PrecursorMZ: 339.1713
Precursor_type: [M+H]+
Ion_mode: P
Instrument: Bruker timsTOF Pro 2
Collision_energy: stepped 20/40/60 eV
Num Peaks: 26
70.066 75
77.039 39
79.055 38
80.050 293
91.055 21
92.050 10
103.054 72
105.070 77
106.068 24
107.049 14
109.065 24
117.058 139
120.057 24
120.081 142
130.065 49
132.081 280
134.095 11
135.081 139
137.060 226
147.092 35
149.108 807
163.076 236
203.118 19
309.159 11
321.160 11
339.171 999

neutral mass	338.1630
precursor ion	C20H23N2O3+
fragments	163.076 C10H11O2+; 149.108 C9H13N2+; 137.060 C8H9O2+; 135.081 C9H11O+; 132.081 C9H10N+; 120.081 C8H10N+; 117.058 C8H7N+; 80.050 C5H6N+
diagnostic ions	70.066 = pyrrolinium (proline/pyrrolidine immonium)
formula	C20H22N2O3
rdbe	11
groups	amide, methoxy, benzene ring, pyridine, pyrrolidine
smiles	COc1ccc2c(c1)OCC(C(=O)N1CCCC1c1ccccn1)C2
